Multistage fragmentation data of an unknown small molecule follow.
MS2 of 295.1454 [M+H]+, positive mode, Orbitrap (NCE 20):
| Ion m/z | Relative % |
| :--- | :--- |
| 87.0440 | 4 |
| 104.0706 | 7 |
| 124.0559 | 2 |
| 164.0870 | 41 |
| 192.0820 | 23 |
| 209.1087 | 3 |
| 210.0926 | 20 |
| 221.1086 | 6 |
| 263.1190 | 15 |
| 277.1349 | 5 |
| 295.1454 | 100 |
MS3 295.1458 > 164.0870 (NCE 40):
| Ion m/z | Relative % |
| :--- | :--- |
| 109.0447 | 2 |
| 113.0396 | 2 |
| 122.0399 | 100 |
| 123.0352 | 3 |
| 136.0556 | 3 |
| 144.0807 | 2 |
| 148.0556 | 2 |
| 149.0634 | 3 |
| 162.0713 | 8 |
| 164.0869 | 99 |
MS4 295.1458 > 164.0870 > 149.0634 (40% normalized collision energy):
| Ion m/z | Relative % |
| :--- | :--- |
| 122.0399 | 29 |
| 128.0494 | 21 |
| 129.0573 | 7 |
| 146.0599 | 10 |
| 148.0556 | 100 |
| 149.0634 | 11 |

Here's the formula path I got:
C15H20FN2O3+ -(C5H9NO3)-> C10H11FN+ -(CH3)-> C9H8FN+
1. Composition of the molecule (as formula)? C15H19FN2O3
2. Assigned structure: COC(=O)CCNC(=O)C1CCN(c2ccccc2F)C1
